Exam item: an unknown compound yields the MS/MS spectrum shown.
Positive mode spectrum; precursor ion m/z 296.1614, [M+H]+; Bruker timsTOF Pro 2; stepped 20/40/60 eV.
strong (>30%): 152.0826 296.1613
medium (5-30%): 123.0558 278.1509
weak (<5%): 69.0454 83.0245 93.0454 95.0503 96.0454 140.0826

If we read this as [M+H]+, the neutral should be 296.1614 - 1.0073 = 295.1541 Da.
With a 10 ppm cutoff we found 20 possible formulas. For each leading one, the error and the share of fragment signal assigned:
C14H21N3O4 +3.1 ppm, 100%
C12H18FN7O -5.3 ppm, 100%
C13H24F2NO2P +9.7 ppm, 99%
Parsimony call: C14H21N3O4 (+3.1 ppm, RDBE 6) beats C12H18FN7O, which covers the fragments equally but needs more heteroatom kinds.
Fragment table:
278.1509 C14H20N3O3+, loss of water (H2O)
152.0826 C7H10N3O+, loss of C7H12O3
123.0558 C6H7N2O+, loss of C8H15NO3
96.0454 C5H6NO+, loss of C9H16N2O3
95.0503 C6H7O+, loss of C8H15N3O3
Substructure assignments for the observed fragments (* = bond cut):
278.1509 *C(=O)C(CNc1nc(C)cc(OC)n1)C1CCOCC1
152.0826 *CNc1nc(C)cc(OC)n1
123.0558 *c1nc(C)cc(OC)n1
95.0503 *C(*)C1CCOCC1
Formula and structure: C14H21N3O4; COc1cc(C)nc(NCC(C(=O)O)C2CCOCC2)n1
